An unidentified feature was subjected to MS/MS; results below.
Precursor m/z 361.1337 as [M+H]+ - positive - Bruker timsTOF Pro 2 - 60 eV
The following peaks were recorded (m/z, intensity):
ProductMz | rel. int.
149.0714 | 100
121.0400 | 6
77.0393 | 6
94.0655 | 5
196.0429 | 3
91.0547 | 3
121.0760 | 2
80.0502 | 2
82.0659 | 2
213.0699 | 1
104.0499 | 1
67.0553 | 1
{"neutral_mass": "360.1256", "precursor_ion": "C17H21N4O3S+", "fragments": "196.0429 C9H10NO2S+; 149.0714 C8H9N2O+; 121.0400 C6H5N2O+; 94.0655 C6H8N+", "formula": "C17H20N4O3S", "rdbe": "10", "groups": "carboxylic acid; amide; piperidine; pyrazole; thiazole", "smiles": "O=C(O)c1cnc(C2CCN(C(=O)c3n[nH]c4c3CCCC4)CC2)s1"}
